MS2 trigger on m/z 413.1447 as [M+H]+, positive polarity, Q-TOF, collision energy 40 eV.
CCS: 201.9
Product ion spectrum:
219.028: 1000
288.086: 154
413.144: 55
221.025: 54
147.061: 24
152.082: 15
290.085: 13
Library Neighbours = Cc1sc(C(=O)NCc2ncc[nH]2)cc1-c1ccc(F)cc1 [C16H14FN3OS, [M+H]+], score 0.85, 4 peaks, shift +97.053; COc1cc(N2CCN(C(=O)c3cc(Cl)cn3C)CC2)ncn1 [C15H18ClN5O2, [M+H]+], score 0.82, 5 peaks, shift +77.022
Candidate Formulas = C21H21FN4O2S (+1.2 ppm), C13H17FN10O5 (+1.7 ppm), C25H21N2O2P (+8.2 ppm), C19H29N2O2PS2 (-8.2 ppm); 189 CHNOPSFCl formulas within 10 ppm
Formula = C21H21FN4O2S
Precursor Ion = C21H22FN4O2S+
Fragments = 288.086 C16H15FNOS+; 219.028 C12H8FOS+
Smiles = c1cc(F)ccc1-c1sc(C(=O)N2CCN(c3cc(OC)ncn3)CC2)cc1C
